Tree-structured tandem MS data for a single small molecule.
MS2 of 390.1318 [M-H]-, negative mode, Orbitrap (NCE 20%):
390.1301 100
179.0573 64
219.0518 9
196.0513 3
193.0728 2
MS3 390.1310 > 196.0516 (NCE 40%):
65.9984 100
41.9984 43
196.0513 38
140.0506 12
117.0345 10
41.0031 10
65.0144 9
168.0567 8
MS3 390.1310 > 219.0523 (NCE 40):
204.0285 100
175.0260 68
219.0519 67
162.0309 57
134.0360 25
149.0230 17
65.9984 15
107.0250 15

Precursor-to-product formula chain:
C19H16N7O3- -(C8H10N4O2)-> C11H6N3O-
C19H16N7O3- -(C10H9N3)-> C9H7N4O3-
- Identify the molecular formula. C19H17N7O3
- Can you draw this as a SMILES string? Cn1c(=O)c2c(ncn2CC(=O)Nc2ccc(-c3ccccc3)nn2)n(C)c1=O
